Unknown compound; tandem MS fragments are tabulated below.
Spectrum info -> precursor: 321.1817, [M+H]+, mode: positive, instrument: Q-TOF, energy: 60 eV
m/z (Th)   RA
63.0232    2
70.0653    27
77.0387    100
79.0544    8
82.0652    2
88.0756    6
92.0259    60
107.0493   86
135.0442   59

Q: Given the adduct [M+H]+, what is the neutral mass? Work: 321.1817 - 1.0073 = 320.1744 Da.
Candidates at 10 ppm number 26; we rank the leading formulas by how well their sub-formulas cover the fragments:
C17H24N2O4 +2.5 ppm, 100%
C15H21FN6O -5.2 ppm, 100%
C17H25ClN4 -7.3 ppm, 100%
C10H24N8O2S +0.4 ppm, 83%
C18H20N6 -1.6 ppm, 83%
Fragment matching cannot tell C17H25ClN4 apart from C17H24N2O4; the correct formula is C17H24N2O4 (+2.5 ppm, RDBE 7).
The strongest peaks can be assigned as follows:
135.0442 C8H7O2+, loss of C9H18N2O2; methylenedioxybenzyl or methoxybenzoyl
107.0493 C7H7O+, loss of C10H18N2O3
92.0259 C6H4O+, loss of C11H21N2O3
88.0756 C4H10NO+, loss of C13H15NO3
79.0544 C6H7+, loss of C11H18N2O4
77.0387 C6H5+, loss of C11H20N2O4; phenyl
70.0653 C4H8N+, loss of C13H17NO4; pyrrolinium (proline/pyrrolidine immonium)
Compound: 3-methoxy-N-{2-oxo-2-[(3R)-3-(propan-2-yloxy)pyrrolidin-1-yl]ethyl}benzamide. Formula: C17H24N2O4. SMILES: COc1cccc(C(=O)NCC(=O)N2CCC(OC(C)C)C2)c1.
